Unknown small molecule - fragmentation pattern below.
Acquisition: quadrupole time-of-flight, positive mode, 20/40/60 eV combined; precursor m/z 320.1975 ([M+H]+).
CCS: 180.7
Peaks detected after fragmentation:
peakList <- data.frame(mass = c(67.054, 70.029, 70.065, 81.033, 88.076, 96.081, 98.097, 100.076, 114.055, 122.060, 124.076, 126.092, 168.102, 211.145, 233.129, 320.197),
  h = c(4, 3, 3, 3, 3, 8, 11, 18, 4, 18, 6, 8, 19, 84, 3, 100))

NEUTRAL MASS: 319.1896
PRECURSOR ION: C17H26N3O3+
DIAGNOSTIC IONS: 100.076 = methylene-morpholinium
FORMULA: C17H25N3O3
RDBE: 7
GROUPS: amide, tertiary amine, piperidine, morpholine
NAME: 4-{1-[(5-cyclopropyl-1,3-oxazol-2-yl)methyl]piperidine-3-carbonyl}morpholine
SMILES: C1CCN(Cc2ncc(C3CC3)o2)CC1C(=O)N1CCOCC1
